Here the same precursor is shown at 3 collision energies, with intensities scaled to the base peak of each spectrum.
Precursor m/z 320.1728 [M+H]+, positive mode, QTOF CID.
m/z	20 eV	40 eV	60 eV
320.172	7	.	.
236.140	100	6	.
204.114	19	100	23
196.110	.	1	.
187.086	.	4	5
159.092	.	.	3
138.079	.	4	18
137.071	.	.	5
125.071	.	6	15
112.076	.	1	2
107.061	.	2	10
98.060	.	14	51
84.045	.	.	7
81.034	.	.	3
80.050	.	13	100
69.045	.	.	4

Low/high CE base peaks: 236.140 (C12H18N3O2+) / 80.050 (C5H6N+).
{"formula": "C15H21N5O3", "smiles": "C1(c2nc(C)no2)CC(OC)CN1Cc1nc(O)cc(CC)n1"}
